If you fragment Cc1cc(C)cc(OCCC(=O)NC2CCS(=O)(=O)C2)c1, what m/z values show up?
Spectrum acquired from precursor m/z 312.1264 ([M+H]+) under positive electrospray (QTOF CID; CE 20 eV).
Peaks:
Peak m/z, RelativeIntensity [%]
119.0164, 2
123.0808, 4
135.0810, 17
136.0431, 3
177.0916, 100
190.0536, 6
312.1276, 7
